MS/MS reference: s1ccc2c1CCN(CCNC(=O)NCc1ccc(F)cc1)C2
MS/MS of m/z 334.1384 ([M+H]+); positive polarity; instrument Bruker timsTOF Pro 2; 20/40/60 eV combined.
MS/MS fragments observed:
73.076	111
83.029	43
99.056	126
109.045	999
166.069	124
175.087	37
183.096	415
185.093	26
195.093	422
209.075	186
224.119	49
334.139	453
CCS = 179.1
